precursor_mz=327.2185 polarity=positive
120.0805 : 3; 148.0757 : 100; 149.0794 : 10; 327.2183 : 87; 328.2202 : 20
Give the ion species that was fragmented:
[M+H]+
Formulas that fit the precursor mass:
C11H28ClFN8 (+0.8 ppm), C19H26N4O (+1.7 ppm), C12H23FN10 (+6.5 ppm), C19H31FOS (+10.0 ppm); 21 CHNOPSFCl formulas within 10 ppm
Formula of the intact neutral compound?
C19H26N4O
Exercise: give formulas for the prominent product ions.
148.0757 C9H10NO+
Inferred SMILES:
CCc1nccn1C1CCCN(C(=O)CCCc2ccccn2)C1
MS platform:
Bruker timsTOF Pro 2
CE:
20 eV
Collision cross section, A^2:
269.1
